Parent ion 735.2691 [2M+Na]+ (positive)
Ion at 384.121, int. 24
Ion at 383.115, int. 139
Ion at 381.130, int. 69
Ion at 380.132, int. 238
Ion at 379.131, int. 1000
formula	C16H24N2O5S
instrument	Bruker timsTOF Pro 2
collision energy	stepped 20/40/60 eV
ccs	260.8
